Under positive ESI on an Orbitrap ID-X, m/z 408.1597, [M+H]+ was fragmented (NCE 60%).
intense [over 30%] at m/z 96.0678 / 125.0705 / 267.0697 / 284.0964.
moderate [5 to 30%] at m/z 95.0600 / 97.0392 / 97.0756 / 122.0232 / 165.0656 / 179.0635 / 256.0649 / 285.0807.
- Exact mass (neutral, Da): 407.1528
- Formula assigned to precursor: C20H22N7OS+
- Assigned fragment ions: 284.0964 C14H14N5S+; 267.0697 C14H11N4S+; 125.0705 C6H9N2O+
- Ion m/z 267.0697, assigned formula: C14H11N4S+
- What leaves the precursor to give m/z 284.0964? C6H8N2O
- Which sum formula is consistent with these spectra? C20H21N7OS
- What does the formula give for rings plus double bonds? 14
- Structural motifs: alcohol, aniline nitrogen, thiophene, pyrazole, pyrimidine
- Deduced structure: Cn1cc(C(CO)Nc2nc(-c3cnccn3)nc3sc4c(c23)CCCC4)cn1
